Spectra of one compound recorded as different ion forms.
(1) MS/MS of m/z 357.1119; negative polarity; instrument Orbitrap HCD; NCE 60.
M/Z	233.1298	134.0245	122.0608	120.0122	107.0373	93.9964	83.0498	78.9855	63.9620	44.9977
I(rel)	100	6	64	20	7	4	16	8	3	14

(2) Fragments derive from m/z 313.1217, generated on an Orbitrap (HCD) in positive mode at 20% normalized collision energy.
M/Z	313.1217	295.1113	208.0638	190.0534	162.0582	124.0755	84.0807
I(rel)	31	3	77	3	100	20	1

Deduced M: 312.1137 from 357.1119 as [M+HCOO]-; 312.1144 from 313.1217 as [M+H]+.
Predicted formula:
C14H20N2O4S
Interpreted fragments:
from the [M+H]+ precursor, 162.0582 C6H12NO2S+; 124.0755 C7H10NO+
Which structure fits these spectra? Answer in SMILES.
COc1ccccc1NC(=O)C1CCCN(S(C)(=O)=O)C1
